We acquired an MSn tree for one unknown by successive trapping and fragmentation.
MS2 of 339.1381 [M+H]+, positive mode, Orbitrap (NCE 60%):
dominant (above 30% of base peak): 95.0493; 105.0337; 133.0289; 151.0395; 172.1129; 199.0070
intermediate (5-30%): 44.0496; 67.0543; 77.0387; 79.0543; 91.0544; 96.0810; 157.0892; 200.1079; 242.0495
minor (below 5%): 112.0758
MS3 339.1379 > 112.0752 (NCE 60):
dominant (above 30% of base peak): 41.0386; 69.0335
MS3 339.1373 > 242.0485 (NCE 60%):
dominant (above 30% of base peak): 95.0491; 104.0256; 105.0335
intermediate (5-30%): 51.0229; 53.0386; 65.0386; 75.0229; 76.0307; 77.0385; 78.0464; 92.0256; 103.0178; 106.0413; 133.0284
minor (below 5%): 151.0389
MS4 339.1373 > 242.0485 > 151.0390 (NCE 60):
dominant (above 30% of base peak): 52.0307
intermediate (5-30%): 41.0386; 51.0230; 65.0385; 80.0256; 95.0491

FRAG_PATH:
C16H23N2O4S+ -(C10H13NO3S)-> C6H10NO+
C16H23N2O4S+ -(C6H11N)-> C10H12NO4S+
1. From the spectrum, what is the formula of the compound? C16H22N2O4S
2. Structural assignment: C=C1CCN(C(=O)c2ccc(OC)c(S(=O)(=O)N(C)C)c2)CC1
